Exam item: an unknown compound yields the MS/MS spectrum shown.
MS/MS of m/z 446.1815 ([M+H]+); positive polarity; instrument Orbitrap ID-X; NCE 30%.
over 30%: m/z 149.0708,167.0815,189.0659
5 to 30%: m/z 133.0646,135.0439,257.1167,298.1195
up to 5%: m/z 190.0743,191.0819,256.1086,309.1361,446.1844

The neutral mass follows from [M+H]+ as 446.1815 - 1.0073 = 445.1742 Da.
My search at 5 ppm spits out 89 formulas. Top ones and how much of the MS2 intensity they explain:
C19H24ClN9O2 +0.2 ppm, 100%
C18H24N9O3P +0.6 ppm, 100%
C19H32ClN5OS2 +1.2 ppm, 100%
C24H23N5O4 -1.8 ppm, 100%
Tied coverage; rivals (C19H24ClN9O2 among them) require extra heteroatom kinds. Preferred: C24H23N5O4, -1.8 ppm, RDBE 16.
Fragments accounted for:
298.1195 C16H16N3O3+, loss of C8H8N2O
191.0819 C10H11N2O2+, loss of C14H13N3O2
190.0743 C10H10N2O2+, loss of C14H14N3O2
189.0659 C10H9N2O2+, loss of C14H15N3O2
149.0708 C8H9N2O+, loss of C16H15N3O3
135.0439 C8H7O2+, loss of C16H17N5O2
Conclusion: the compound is COc1ccc(-c2nnc(COc3ccc(NC(=O)c4n[nH]c5c4CCCC5)cc3)o2)cc1, formula C24H23N5O4.
